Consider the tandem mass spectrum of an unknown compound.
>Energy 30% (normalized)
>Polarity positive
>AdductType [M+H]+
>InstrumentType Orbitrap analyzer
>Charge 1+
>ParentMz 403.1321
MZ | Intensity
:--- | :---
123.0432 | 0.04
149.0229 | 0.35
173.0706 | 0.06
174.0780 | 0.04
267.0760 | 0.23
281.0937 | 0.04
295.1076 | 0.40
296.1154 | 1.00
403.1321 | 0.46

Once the [M+H]+ adduct is accounted for, M = 403.1321 - 1.0073 = 402.1248 Da.
Formula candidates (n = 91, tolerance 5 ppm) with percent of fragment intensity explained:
C20H22N2O5S -0.3 ppm, 98%
C18H16F2N6O3 -0.9 ppm, 100%
C13H17ClF2N10O +1.2 ppm, 100%
C13H22N8O3S2 -2.0 ppm, 98%
C19H20FN4O3P -2.2 ppm, 100%
Fragment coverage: C20H22N2O5S equals C18H16F2N6O3. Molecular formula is C20H22N2O5S (-0.3 ppm, RDBE 11).
Diagnostic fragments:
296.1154 C17H16N2O3+, loss of C3H7O2S
295.1076 C17H15N2O3+, loss of C3H8O2S
267.0760 C15H11N2O3+, loss of C5H12O2S
173.0706 C10H9N2O+, loss of C10H14O4S
149.0229 C8H5O3+, loss of C12H18N2O2S
Annotation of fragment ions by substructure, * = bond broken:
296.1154 *N1CCCc2ccc(NC(=O)c3ccc4c(c3)OCO4)cc21
295.1076 *N1CCCc2ccc(NC(=O)c3ccc4c(c3)OCO4)cc21
173.0706 *C(=O)Nc1ccc2c(c1)N(*)CCC2
149.0229 *C(=O)c1ccc2c(c1)OCO2
The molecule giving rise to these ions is CCCS(=O)(=O)N1CCCc2ccc(NC(=O)c3ccc4c(c3)OCO4)cc21 (C20H22N2O5S).
